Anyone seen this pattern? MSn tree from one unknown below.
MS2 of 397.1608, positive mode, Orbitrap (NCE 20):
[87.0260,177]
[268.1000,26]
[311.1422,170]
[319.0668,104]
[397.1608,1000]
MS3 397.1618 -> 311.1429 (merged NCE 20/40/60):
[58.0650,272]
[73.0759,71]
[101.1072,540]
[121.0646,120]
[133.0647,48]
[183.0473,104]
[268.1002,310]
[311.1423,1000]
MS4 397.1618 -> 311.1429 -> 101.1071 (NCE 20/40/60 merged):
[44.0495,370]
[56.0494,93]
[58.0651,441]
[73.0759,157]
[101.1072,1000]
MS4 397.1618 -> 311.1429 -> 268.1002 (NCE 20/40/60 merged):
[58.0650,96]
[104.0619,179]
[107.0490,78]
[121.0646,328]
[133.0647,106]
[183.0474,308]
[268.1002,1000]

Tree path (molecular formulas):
C19H29N2O3S2+ -(C4H6S)-> C15H23N2O3S+ -(C10H10O3S)-> C5H13N2+
C19H29N2O3S2+ -(C4H6S)-> C15H23N2O3S+ -(C2H5N)-> C13H18NO3S+
Adduct: [M+H]+
Formula: C19H28N2O3S2
Smiles: CS(=O)(=O)c1ccc(CCC(=O)N2CCCN(C3CCSC3)CC2)cc1
